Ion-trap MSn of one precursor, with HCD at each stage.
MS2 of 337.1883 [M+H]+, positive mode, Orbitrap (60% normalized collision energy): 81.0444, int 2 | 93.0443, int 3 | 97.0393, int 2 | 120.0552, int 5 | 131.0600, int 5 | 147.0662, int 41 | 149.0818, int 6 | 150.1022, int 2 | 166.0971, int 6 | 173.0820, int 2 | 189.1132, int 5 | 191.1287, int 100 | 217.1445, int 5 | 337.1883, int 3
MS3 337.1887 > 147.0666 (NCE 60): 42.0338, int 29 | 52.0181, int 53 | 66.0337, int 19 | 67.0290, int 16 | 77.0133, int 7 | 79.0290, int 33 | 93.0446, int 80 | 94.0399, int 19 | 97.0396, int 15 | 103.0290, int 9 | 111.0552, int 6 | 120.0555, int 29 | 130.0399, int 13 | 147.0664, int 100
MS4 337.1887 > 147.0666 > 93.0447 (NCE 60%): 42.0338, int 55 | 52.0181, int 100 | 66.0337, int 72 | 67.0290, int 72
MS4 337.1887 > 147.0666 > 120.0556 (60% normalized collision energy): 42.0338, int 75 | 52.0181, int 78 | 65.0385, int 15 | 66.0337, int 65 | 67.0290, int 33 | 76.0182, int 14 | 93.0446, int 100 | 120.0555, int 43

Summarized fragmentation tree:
C17H21N8+ -(C10H14N4)-> C7H7N4+ -(C2H2N2)-> C5H5N2+
C17H21N8+ -(C10H14N4)-> C7H7N4+ -(CHN)-> C6H6N3+
1. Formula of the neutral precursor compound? C17H20N8
2. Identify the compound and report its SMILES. N#Cc1nccnc1N1CCN(c2nccc(N3CCCC3)n2)CC1
